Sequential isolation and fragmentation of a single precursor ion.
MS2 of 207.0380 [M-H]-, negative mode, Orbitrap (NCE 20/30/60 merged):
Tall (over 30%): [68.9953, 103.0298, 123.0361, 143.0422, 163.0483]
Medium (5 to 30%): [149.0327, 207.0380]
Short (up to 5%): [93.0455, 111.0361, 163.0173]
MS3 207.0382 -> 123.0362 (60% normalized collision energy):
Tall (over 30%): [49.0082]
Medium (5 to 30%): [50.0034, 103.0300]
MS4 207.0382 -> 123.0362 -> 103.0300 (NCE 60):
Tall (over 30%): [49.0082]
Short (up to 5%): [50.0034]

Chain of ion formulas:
C7H6F3N2O2- -(CH2F2O2)-> C6H4FN2- -(FH)-> C6H3N2-
1. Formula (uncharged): C7H7F3N2O2
2. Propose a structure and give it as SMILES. Cc1cn(CC(=O)O)nc1C(F)(F)F
